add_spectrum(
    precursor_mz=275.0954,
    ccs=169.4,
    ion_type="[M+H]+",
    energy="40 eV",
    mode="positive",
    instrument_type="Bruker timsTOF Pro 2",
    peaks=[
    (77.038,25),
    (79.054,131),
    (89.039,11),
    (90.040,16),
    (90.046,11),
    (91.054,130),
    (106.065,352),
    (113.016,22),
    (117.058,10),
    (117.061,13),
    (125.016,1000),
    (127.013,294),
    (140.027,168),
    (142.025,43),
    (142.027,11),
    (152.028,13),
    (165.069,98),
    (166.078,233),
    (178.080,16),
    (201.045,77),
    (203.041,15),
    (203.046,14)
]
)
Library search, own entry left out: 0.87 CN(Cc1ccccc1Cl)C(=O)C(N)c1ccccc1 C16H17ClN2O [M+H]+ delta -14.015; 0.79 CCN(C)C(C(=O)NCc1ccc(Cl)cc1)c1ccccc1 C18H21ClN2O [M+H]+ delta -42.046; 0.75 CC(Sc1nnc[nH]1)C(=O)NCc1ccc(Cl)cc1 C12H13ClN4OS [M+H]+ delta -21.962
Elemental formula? C15H15ClN2O
Which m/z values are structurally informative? 125.016 = chlorobenzyl; 91.054 = benzyl/tropylium; 77.038 = phenyl
Which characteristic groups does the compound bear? amide, primary amine, benzene ring, aryl chloride
What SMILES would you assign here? NC(C(=O)NCc1ccc(Cl)cc1)c1ccccc1
